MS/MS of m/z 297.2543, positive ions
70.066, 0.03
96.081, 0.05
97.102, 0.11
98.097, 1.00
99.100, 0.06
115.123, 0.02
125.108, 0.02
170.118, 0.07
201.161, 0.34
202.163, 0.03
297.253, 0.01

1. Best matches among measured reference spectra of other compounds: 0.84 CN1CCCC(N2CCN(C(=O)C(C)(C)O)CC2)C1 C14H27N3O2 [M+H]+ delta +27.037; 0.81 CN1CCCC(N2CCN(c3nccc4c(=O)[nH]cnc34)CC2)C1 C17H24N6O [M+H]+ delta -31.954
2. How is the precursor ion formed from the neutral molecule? [M+H]+
3. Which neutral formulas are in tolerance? C17H32N2O2 (+2.2 ppm), C10H29FN8O (+7.4 ppm)
4. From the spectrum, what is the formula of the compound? C17H32N2O2
5. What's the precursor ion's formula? C17H33N2O2+
6. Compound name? 2-[(3-methylcyclohexyl)oxy]-N-(1-methylpiperidin-4-yl)butanamide
7. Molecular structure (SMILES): CCC(OC1CCCC(C)C1)C(=O)NC1CCN(C)CC1
8. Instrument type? Bruker timsTOF Pro 2
9. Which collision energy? 40 eV
10. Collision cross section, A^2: 180.7
